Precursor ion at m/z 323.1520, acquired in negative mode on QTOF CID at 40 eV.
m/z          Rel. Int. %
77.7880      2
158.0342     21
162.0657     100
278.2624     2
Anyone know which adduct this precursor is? [M-H]-
What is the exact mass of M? 324.1586
Composition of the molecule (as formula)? C18H20N4O2
Write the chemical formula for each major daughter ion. 162.0657 C8H8N3O-; 158.0342 C8H4N3O-
Putative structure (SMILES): CC(C)C(=O)Nc1cccc(-c2noc(C3(C#N)CCCC3)n2)c1
